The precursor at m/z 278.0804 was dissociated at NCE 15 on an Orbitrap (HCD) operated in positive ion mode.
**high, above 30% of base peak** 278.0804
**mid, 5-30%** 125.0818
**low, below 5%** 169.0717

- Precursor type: [M+H]+
- Which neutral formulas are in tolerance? C12H12ClN5O (+0.3 ppm), C5H11F4N7S (-0.6 ppm), C9H13ClFN5O2 (-3.8 ppm); 17 CHNOPSFCl formulas within 5 ppm
- Empirical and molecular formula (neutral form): C12H12ClN5O
- Which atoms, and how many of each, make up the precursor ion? C12H13ClN5O+
- SMILES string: O=C(Nc1ccccc1Cl)N1CCn2cnnc2C1
